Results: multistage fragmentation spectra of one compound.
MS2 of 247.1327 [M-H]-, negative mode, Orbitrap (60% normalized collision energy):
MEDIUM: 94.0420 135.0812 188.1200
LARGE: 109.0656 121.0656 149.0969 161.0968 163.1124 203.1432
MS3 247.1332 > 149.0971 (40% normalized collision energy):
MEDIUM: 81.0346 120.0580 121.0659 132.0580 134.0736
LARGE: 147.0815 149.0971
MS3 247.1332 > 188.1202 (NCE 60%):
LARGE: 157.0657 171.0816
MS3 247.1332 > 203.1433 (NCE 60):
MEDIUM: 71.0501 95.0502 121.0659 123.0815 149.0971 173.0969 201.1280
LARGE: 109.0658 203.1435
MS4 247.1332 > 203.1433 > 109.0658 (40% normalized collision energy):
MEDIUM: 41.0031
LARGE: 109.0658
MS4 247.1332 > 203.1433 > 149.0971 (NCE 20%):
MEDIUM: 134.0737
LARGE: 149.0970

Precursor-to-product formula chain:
C15H19O3- -(C5H6O2)-> C10H13O-
C15H19O3- -(C2H3O2)-> C13H16O-
C15H19O3- -(CO2)-> C14H19O- -(C7H10)-> C7H9O-
C15H19O3- -(CO2)-> C14H19O- -(C4H6)-> C10H13O-
1. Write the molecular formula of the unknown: C15H20O3
2. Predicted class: Sesquiterpenoids
3. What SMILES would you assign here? C1CC(C(=C)C(=O)O)CC2=C(C)C(=O)CC2C1C
4. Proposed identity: Rupestonic acid
5. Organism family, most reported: Asteraceae
